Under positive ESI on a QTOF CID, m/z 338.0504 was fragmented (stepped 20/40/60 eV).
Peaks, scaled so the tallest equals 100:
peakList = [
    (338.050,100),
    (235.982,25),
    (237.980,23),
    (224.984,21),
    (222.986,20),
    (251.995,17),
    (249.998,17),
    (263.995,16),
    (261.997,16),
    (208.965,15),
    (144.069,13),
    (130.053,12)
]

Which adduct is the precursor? [M+H]+. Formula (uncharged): C14H16BrN3O2. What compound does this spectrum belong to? [4-(6-bromoquinazolin-4-yl)-5-methylmorpholin-2-yl]methanol. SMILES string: CC1COC(CO)CN1c1ncnc2ccc(Br)cc12.
